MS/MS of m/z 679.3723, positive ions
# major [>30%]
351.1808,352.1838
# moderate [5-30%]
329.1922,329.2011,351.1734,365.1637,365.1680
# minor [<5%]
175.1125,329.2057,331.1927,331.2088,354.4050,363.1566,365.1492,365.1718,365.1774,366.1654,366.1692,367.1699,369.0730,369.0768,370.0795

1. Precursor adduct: [2M+Na]+
2. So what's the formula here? C18H24N4O2
3. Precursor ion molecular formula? C36H48N8NaO4+
4. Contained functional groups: methoxy; urea; benzene ring; pyrrolidine; pyrazole
5. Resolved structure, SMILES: COc1ccc(CC2CCCN2C(=O)Nc2cc(C)nn2C)cc1
6. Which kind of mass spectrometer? Bruker timsTOF Pro 2
7. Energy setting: 40 eV
8. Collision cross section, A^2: 251.4
